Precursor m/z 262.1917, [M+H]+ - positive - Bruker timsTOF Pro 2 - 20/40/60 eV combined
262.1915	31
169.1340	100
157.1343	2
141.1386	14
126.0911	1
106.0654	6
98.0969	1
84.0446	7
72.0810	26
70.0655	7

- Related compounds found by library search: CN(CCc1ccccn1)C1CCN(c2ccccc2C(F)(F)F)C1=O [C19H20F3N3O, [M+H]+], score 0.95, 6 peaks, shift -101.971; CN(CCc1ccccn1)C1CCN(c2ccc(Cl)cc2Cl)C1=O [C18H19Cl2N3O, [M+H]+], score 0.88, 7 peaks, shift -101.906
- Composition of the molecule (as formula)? C15H23N3O
- Precursor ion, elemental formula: C15H24N3O+
- Assign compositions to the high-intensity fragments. 169.1340 C9H17N2O+; 141.1386 C8H17N2+; 84.0446 C4H6NO+; 72.0810 C4H10N+; 70.0655 C4H8N+
- Structure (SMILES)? C1(N(C)CCc2ccccn2)CCN(C(C)C)C1=O
